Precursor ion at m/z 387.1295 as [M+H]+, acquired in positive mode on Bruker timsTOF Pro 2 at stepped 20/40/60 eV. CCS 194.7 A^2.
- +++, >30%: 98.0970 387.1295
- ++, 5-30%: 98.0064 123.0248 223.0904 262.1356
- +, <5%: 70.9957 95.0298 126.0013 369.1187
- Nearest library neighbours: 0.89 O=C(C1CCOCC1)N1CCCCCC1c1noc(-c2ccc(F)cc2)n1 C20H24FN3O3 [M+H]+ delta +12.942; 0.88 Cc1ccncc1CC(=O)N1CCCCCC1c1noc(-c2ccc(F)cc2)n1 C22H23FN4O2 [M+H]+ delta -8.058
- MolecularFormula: C19H19FN4O2S
- Can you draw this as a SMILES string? c1nc(CC(=O)N2CCCCCC2c2noc(-c3ccc(F)cc3)n2)cs1
